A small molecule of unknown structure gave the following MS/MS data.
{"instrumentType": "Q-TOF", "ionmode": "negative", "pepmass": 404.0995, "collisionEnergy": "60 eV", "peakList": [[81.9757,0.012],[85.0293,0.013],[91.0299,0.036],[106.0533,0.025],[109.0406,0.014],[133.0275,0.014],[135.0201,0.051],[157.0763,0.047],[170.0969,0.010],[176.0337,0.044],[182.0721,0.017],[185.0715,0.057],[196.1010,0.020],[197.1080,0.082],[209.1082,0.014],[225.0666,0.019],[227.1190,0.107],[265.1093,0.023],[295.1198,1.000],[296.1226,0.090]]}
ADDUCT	[M-H]-
NEUTRAL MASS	405.1071
PRECURSOR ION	C18H16F2N5O2S-
FORMULA	C18H17F2N5O2S
RDBE	12
SMILES	O=C(Nc1nnc(C(F)F)s1)C1CCOC1c1cnn(Cc2ccccc2)c1
